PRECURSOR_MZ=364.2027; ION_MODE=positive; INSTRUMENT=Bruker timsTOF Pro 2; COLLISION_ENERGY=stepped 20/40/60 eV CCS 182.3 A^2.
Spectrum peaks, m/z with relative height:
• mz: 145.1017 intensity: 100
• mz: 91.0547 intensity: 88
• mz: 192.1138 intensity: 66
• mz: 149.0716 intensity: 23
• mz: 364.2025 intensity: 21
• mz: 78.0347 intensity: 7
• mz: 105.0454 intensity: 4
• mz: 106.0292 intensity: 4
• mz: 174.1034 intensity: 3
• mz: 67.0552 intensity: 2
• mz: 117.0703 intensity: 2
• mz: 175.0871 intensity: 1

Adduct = [M+H]+
Formula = C22H25N3O2
Smiles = O=C(c1ccccn1)N1CCN(C(=O)C2(c3ccccc3)CCCC2)CC1
Name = 1-(1-phenylcyclopentanecarbonyl)-4-(pyridine-2-carbonyl)piperazine
